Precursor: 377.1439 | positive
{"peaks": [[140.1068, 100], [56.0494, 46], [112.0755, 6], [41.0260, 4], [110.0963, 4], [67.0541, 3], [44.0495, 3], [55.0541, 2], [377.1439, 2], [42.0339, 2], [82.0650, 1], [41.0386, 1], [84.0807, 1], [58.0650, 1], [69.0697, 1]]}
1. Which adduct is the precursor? [M+H]+
2. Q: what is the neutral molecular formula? C18H21FN4O2S
3. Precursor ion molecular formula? C18H22FN4O2S+
4. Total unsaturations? 10
5. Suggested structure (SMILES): O=C(NCc1ccc(F)cc1)c1nnc(CN2CCOC3(CCC3)C2)s1
6. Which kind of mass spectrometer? Orbitrap ID-X, MSn scans merged into one pseudo-MS2
7. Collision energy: stepped or merged NCE 20/30/40/60
